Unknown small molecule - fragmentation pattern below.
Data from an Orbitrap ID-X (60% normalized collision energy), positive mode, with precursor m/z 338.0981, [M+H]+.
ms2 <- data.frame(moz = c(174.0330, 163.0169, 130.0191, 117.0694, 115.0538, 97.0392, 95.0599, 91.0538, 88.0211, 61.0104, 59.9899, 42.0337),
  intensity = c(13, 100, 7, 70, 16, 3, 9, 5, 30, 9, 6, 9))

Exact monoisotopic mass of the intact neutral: 337.0919
Annotated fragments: 174.0330 C5H8N3O2S+, 117.0694 C9H9+, 115.0538 C9H7+, 91.0538 C7H7+, 88.0211 C3H6NS+, 61.0104 C2H5S+, 59.9899 CH2NS+, 42.0337 C2H4N+
Neutral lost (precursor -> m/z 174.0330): C10H12S
Give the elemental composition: C15H19N3O2S2
Which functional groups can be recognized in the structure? sulfonamide, thioether, benzene ring, imidazole
Best-matching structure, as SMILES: Cn1cnc(S(=O)(=O)N2CCSC(c3ccccc3)CC2)c1
